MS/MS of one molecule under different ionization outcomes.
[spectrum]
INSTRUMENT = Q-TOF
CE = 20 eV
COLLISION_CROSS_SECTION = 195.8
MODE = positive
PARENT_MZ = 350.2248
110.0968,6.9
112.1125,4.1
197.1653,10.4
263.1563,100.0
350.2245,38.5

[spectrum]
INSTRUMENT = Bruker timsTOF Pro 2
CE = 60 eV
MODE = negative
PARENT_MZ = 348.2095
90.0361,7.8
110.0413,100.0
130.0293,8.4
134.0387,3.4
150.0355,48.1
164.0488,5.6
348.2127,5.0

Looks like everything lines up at 349.2175 from 350.2248 as [M+H]+; 349.2168 from 348.2095 as [M-H]- neutral.
- What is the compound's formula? C19H28FN3O2
- What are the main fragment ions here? from the [M-H]- precursor, 150.0355 C8H5FNO-, 130.0293 C8H4NO-, 110.0413 C6H5FN-
- Give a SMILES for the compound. O=C(CCN1CCC(CN2CCOCC2)CC1)Nc1cccc(F)c1
